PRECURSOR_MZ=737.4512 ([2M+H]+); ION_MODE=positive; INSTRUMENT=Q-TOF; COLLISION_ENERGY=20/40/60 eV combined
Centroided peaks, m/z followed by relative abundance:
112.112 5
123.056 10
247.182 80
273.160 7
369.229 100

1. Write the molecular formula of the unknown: C21H28N4O2
2. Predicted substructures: amide; benzene ring; pyrrolidine; pyrazole
3. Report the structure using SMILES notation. CCc1[nH]ncc1C(=O)N1CC(C)C(CCNC(=O)Cc2ccccc2)C1
